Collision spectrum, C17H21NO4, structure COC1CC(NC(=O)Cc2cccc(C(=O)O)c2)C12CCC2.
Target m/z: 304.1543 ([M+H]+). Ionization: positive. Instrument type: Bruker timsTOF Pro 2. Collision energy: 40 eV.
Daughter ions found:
77.0385 : 63; 79.0547 : 6; 82.0649 : 17; 91.0543 : 60; 93.0698 : 68
95.0736 : 2; 95.0858 : 4; 107.0495 : 5; 110.0966 : 73; 134.0600 : 4
135.0445 : 100; 162.0551 : 15
CCS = 175.4
